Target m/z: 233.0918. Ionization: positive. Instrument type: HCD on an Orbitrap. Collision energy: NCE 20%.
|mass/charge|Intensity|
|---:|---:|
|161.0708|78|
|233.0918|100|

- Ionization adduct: [M+H]+
- What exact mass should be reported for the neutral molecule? 232.0848
- Give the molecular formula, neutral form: C12H12N2O3
- Exercise: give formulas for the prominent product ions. 161.0708 C9H9N2O+
- Connectivity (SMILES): Cc1nc2ccccc2c(=O)n1C(C)C(=O)O
